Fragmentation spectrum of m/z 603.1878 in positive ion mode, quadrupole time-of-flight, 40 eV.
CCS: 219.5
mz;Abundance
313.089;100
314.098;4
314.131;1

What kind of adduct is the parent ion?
[2M+Na]+
Which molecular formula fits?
C11H13F3N4O2
